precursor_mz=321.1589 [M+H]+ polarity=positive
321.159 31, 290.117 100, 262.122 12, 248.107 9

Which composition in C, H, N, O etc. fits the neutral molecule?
C20H20N2O2
Fragment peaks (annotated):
290.117 C19H16NO2+, 262.122 C18H16NO+, 248.107 C17H14NO+
Q: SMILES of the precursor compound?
COc1cccc(-c2[nH]c3ccccc3c2C2CCC(=O)N2C)c1
Instrument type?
Orbitrap ID-X
CE:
NCE 20%
